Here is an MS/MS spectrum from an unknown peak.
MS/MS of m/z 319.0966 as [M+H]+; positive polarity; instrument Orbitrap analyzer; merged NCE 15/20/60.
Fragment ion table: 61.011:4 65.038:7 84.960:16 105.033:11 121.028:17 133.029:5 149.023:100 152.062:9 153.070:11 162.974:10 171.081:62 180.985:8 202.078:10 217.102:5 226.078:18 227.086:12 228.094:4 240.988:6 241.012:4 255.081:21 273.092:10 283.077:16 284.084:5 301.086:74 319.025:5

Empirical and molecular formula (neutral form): C20H14O4. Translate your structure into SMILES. OC(=O)c1ccccc1C(=O)c1ccc(O)c(-c2ccccc2)c1. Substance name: Fendizoic acid.
